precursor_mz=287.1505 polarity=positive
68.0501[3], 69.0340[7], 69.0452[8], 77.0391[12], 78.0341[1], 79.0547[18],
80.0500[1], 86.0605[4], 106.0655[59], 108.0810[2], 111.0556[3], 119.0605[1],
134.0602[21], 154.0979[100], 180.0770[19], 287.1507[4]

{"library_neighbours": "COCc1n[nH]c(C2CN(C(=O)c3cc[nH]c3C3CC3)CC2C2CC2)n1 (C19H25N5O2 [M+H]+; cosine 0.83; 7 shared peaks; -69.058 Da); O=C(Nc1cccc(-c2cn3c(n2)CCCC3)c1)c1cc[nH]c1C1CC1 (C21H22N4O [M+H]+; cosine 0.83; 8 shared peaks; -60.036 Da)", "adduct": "[M+H]+", "neutral_mass": "286.1430", "formula": "C15H18N4O2", "fragments": "180.0770 C8H10N3O2+, 154.0979 C7H12N3O+, 134.0602 C8H8NO+, 106.0655 C7H8N+, 86.0605 C4H8NO+, 77.0391 C6H5+, 69.0452 C3H5N2+, 69.0340 C4H5O+", "groups": "amide; alcohol; pyrazole", "smiles": "O=C(NC1CC(O)C1n1cccn1)c1[nH]ccc1C1CC1", "instrument": "Bruker timsTOF Pro 2", "collision_energy": "20/40/60 eV combined", "ccs": "164.4"}
